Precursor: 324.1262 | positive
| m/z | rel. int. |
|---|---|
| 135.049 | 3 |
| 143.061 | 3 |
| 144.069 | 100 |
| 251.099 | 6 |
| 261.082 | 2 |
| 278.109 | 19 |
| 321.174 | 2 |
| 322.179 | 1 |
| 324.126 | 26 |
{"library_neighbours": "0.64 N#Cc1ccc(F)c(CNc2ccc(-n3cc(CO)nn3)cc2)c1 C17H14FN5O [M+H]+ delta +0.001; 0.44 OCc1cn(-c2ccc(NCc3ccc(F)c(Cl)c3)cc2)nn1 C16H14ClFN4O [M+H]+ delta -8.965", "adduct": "[M+H]+", "neutral_mass": "323.1182", "formula": "C17H14FN5O", "rdbe": "13", "smiles": "N#Cc1ccc(F)cc1CNc1ccc(-n2cc(CO)nn2)cc1", "instrument": "Bruker timsTOF Pro 2", "collision_energy": "20 eV", "ccs": "183.9"}
